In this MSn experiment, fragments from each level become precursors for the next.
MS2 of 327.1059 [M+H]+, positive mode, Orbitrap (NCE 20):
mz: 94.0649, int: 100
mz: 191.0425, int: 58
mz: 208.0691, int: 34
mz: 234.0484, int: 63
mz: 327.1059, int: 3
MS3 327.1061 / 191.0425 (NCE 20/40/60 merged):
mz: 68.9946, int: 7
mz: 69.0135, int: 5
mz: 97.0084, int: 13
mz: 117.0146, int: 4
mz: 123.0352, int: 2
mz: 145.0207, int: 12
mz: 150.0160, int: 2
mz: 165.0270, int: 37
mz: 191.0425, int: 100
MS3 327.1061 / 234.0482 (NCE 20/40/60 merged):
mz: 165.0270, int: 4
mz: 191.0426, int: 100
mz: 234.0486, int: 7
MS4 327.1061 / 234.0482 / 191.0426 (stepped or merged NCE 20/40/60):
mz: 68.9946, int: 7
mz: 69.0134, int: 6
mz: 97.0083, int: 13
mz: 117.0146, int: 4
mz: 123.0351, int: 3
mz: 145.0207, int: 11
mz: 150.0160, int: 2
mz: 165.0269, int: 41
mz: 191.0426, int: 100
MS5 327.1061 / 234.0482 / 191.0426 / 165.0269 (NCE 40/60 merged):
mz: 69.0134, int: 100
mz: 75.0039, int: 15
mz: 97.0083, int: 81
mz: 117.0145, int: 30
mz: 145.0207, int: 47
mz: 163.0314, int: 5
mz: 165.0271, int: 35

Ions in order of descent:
C14H14F3N4O2+, minus C7H8N2O gives C7H6F3N2O+
C14H14F3N4O2+, minus C6H7N gives C8H7F3N3O2+, minus CHNO gives C7H6F3N2O+, minus C2H2 gives C5H4F3N2O+
Anyone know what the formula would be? C14H13F3N4O2
Which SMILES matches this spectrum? O=C(NCCn1nc(C(F)(F)F)ccc1=O)Nc1ccccc1
